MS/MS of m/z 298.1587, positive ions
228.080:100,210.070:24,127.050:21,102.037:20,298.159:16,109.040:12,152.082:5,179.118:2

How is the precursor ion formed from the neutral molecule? [M+H]+
Exact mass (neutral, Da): 297.1511
Formula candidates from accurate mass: C14H23N3O2S (+1.1 ppm), C9H18F3N7O (-3.6 ppm), C12H28NO3PS (-4.5 ppm), C11H21F2N3O4 (+4.7 ppm); 12 CHNOPSFCl formulas within 5 ppm
State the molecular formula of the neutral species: C14H23N3O2S
Proposed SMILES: CCC(CC)n1nc(C)cc1C(=O)N1CC[S+]([O-])CC1
Q: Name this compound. 4-[3-methyl-1-(pentan-3-yl)-1H-pyrazole-5-carbonyl]-1lambda4-thiomorpholin-1-one
Which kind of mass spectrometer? Orbitrap ID-X
Collision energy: 20% (normalized)
